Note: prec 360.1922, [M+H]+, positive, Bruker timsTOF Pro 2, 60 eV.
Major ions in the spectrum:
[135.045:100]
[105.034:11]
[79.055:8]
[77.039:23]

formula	C19H25N3O4
smiles	OC(COCc1ccc2c(c1)OCO2)CN1CCC(c2cn[nH]c2)CC1
